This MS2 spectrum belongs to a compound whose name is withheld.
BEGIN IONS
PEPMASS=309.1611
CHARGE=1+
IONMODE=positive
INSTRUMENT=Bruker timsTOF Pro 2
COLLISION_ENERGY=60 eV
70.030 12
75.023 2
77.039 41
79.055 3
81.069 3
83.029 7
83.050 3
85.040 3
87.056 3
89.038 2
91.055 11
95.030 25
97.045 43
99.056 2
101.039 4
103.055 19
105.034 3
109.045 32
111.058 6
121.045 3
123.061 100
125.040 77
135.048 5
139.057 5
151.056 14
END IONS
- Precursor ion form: [M+H]+
- Formula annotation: C16H21FN2O3
- Structure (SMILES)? CC1(C)COCC1NC(=O)N1CCOc2cc(F)ccc2C1
